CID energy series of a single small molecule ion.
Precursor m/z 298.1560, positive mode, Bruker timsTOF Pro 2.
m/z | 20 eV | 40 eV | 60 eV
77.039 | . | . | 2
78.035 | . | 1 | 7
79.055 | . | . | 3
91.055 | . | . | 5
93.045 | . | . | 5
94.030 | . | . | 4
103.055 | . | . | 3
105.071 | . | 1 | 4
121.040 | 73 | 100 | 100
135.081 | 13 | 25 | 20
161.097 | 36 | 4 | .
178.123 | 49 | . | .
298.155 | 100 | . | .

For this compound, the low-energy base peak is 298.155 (C17H20N3O2+) and the high-energy base peak is 121.040 (C6H5N2O+).
- Adduct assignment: [M+H]+
- Which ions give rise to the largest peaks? 178.123 C11H16NO+; 161.097 C11H13O+; 135.081 C9H11O+; 121.040 C6H5N2O+
- So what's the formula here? C17H19N3O2
- 2D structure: COc1ccc2c(c1)CCCN(C(=O)Nc1cccnc1)C2
